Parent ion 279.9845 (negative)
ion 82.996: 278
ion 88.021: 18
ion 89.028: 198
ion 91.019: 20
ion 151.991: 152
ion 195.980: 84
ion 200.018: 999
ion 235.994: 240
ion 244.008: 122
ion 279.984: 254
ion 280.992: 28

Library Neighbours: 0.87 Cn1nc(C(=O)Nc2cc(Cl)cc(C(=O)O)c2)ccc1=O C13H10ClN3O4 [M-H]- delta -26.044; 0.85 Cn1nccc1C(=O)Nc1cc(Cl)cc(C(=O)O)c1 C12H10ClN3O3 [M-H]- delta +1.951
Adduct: [M-H]-
Candidate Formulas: C12H8ClNO3S (+1.5 ppm), C9H6ClF2NO5 (+5.4 ppm), C6H10ClF2NO5S (-6.6 ppm); 45 CHNOPSFCl formulas within 10 ppm
Formula: C12H8ClNO3S
Fragments: 235.994 C11H7ClNOS-, 200.018 C11H6NOS-, 82.996 C4H3S-
Neutral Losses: CO2 (carbon dioxide) to 235.994
Name: 4-chloro-3-(thiophene-2-amido)benzoic acid
Smiles: c1(Cl)ccc(C(=O)O)cc1NC(=O)c1cccs1
Instrument: Bruker timsTOF Pro 2
Collision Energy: stepped 20/40/60 eV
Ccs: 156.1
